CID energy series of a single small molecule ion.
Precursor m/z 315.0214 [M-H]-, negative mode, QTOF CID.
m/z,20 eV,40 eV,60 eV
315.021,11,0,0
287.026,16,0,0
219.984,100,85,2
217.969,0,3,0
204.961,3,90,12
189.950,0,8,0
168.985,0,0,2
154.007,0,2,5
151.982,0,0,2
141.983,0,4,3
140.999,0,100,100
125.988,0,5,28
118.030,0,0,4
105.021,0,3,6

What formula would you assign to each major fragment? 287.026 C11H12ClN2O3S-, 219.984 C7H7ClNO3S-
Deduce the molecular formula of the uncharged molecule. C12H13ClN2O4S
Resolved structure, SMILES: COc1ccc(S(=O)(=O)NCCc2cnoc2)cc1Cl
